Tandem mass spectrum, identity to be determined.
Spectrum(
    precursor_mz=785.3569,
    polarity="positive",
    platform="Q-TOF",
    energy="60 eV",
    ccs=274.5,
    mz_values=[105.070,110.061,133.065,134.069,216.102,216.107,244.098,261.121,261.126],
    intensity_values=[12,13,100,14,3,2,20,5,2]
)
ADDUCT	[2M+H]+
FORMULA	C23H24N2O4
SMILES	Cc1noc(C)c1COc1ccc(CC(=O)NC2CCOc3ccccc32)cc1
